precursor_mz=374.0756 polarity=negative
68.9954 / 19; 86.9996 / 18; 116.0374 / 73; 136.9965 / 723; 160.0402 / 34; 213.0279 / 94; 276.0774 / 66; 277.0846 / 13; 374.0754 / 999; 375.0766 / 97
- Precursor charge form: [M-H]-
- Neutral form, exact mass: 375.0831
- Predicted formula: C18H12F3N3O3
- Determine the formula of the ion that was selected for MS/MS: C18H11F3N3O3-
- In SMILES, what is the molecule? O=C(Nc1ccc2c(c1)CCO2)c1ccc(-c2noc(C(F)(F)F)n2)cc1
- Which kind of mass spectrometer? Bruker timsTOF Pro 2
- CE: 20/40/60 eV combined
- CCS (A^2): 202.7
